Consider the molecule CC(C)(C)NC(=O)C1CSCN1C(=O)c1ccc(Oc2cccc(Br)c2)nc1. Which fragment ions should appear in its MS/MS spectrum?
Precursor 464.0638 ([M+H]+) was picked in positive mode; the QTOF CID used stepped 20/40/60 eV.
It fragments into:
|m/z|rel_int [%]|
|---|---|
|88.022|6|
|95.013|3|
|141.057|13|
|169.053|37|
|181.960|3|
|197.047|11|
|219.976|4|
|247.970|4|
|275.966|100|
|362.982|5|
|390.975|23|
|464.065|5|
